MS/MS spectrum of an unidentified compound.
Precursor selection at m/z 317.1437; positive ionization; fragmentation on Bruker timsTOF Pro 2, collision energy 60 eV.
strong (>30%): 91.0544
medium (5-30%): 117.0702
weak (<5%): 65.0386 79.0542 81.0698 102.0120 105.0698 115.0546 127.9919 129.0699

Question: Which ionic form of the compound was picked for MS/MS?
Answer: [M+H]+
Question: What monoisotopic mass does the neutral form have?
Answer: 316.1358
Question: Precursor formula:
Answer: C16H21N4OS+
Question: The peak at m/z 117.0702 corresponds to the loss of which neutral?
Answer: C7H12N4OS
Question: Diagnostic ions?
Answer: 91.0544 = benzyl/tropylium
Question: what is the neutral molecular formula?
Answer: C16H20N4OS
Question: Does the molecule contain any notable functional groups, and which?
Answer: urea; benzene ring
Question: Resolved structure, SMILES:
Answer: C1CC(N(C)C(=O)Nc2nncs2)CCC1c1ccccc1
